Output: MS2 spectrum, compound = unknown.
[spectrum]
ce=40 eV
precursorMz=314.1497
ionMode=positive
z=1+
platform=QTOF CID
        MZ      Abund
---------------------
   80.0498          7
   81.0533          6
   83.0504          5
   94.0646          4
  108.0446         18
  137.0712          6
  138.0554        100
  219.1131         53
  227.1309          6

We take [M+H-CH3OH]+, so the intact neutral weighs 314.1497 + 31.0189 = 345.1686 Da.
formula_candidates=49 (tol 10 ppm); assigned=C18H23N3O4; error=-0.6 ppm; rdbe=9
Peak-by-peak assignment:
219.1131 C12H15N2O2+, loss of C5H5NO
138.0554 C7H8NO2+, loss of C10H12N2O
137.0712 C7H9N2O+, loss of C10H11NO2
108.0446 C6H6NO+, loss of C11H14N2O2
80.0498 C5H6N+, loss of C12H14N2O3
Structure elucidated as CCCc1cc(C(=O)N2CC(OC)CC2COc2cccnc2)no1; its formula is C18H23N3O4.
